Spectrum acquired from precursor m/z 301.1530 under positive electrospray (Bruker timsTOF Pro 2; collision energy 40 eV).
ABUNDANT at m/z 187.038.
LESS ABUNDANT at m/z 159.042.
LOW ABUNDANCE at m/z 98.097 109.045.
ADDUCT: [M+H]+
NEUTRAL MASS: 300.1449
FORMULA: C15H19F3N2O
FRAGMENTS: 187.038 C9H6F3O+; 159.042 C8H6F3+
GROUPS: amide, primary amine, benzene ring, trifluoromethyl
SMILES: Cc1ccc(C(=O)N(C)C2(CN)CCC2)cc1C(F)(F)F
